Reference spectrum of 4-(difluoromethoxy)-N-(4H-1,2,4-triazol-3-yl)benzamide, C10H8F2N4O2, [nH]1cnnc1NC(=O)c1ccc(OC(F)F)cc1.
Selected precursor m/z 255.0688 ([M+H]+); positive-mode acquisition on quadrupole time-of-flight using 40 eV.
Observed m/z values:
121.0287 <100%> C7H5O2+, 171.0267 <71%> C8H5F2O2+, 187.0622 <18%>, 237.0583 <11%> C10H7F2N4O+, 93.0337 <7%> C6H5O+, 111.0307 <5%> C3H3N4O+, 119.0369 <4%>, 95.0288 <3%> C6H4F+
